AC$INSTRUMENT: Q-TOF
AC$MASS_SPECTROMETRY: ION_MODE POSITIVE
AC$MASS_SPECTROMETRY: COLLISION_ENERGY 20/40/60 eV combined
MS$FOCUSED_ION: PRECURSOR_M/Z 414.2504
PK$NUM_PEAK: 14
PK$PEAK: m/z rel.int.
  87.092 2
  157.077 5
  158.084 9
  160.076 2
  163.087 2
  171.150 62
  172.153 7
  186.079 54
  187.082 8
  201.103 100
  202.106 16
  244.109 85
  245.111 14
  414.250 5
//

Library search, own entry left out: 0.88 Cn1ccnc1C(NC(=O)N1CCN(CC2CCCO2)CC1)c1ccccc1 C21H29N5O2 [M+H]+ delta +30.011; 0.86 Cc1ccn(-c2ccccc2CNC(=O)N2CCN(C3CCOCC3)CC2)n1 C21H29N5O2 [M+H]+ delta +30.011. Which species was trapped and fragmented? [M+H]+. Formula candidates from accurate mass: C22H31N5O3 (+1.0 ppm), C17H40ClN5S2 (+4.3 ppm), C15H36FN7OS2 (+5.9 ppm); 55 CHNOPSFCl formulas within 10 ppm. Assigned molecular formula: C22H31N5O3. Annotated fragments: 244.109 C13H14N3O2+; 201.103 C12H13N2O+; 171.150 C9H19N2O+; 158.084 C10H10N2+; 157.077 C10H9N2+. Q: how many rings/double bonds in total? 10. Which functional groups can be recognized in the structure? methoxy; tertiary amine; urea; benzene ring; piperazine; imidazole. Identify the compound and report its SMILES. COc1cccc(C(NC(=O)N2CCN(CC3CCCO3)CC2)c2nccn2C)c1.
